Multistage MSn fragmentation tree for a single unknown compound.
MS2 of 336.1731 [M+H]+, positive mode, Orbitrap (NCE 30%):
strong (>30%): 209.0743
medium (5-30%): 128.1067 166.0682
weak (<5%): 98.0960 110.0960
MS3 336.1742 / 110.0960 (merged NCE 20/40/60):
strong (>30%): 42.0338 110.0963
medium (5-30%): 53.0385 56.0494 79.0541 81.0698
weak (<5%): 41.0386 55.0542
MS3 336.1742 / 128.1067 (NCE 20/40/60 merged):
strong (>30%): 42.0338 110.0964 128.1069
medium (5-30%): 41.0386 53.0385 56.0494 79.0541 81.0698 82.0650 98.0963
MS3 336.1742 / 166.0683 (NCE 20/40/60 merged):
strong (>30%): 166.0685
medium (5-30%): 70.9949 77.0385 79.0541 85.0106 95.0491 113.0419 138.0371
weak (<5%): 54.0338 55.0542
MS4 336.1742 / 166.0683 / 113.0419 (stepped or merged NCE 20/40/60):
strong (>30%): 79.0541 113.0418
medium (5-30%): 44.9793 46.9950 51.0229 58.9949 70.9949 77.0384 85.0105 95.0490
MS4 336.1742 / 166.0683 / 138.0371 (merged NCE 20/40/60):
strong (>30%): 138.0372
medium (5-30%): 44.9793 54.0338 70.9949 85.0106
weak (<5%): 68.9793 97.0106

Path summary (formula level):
C17H26N3O2S+, minus C10H14N2O2S gives C7H12N+
C17H26N3O2S+, minus C10H12N2OS gives C7H14NO+
C17H26N3O2S+, minus C8H14N2O2 gives C9H12NS+, minus C3H3N gives C6H9S+
C17H26N3O2S+, minus C8H14N2O2 gives C9H12NS+, minus C2H4 gives C7H8NS+
FORMULA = C17H25N3O2S
SMILES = O=C(NCCc1nc2c(s1)CCCC2)N1CCC2(CCO2)CC1
